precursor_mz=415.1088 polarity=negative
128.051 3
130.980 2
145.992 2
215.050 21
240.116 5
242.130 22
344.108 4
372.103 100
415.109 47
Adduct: [M-H]-. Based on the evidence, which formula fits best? C19H20N4O5S. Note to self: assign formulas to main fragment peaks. 372.103 C18H18N3O4S-, 344.108 C17H18N3O3S-, 242.130 C14H16N3O-, 215.050 C8H11N2O3S-. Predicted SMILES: NC(=O)c1ccc(S(=O)(=O)N2CCN(C(=O)Cc3c[nH]c4ccccc34)CC2)o1. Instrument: Bruker timsTOF Pro 2. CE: stepped 20/40/60 eV. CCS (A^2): 184.3.
